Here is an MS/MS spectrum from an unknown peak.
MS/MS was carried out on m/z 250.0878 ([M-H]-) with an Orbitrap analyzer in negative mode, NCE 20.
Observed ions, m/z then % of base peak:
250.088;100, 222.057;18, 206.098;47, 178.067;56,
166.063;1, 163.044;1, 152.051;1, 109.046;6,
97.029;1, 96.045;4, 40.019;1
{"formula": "C13H14FNO3", "groups": "carboxylic acid, amide, benzene ring, aryl fluoride", "smiles": "Cc1cc(F)cc(C(=O)NC2(C(=O)O)CCC2)c1"}
